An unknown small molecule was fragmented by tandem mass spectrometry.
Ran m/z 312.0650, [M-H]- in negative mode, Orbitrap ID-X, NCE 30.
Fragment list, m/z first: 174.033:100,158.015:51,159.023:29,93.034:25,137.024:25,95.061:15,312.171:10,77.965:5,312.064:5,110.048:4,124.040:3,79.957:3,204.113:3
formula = C12H15N3O5S
groups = carboxylic acid, sulfonamide, furan, pyrazole
smiles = S(=O)(=O)(NCc1cc(C(=O)O)c(C)o1)c1c(C)n[nH]c1C
